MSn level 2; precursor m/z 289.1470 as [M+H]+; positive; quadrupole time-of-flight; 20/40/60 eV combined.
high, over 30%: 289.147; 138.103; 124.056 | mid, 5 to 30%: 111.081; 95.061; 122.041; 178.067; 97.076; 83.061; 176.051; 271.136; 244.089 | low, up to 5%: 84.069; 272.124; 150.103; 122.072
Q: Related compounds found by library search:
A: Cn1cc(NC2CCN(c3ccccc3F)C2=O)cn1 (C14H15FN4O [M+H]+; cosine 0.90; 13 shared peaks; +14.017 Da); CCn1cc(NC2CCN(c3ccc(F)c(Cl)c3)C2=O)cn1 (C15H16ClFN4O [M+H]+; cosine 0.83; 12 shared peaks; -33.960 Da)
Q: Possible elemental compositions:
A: C15H17FN4O (+3.8 ppm), C15H20N4S (-4.0 ppm), C15H25FS2 (+5.4 ppm), C12H21FN4OS (-7.9 ppm), C10H17F5N4 (+8.3 ppm); 22 CHNOPSFCl formulas within 10 ppm
Q: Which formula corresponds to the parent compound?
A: C15H17FN4O
Q: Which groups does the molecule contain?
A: lactam, benzene ring, pyrazole, aryl fluoride
Q: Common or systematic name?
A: 3-[(1-ethyl-1H-pyrazol-4-yl)amino]-1-(2-fluorophenyl)pyrrolidin-2-one
Q: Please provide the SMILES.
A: CCn1cc(NC2CCN(c3ccccc3F)C2=O)cn1
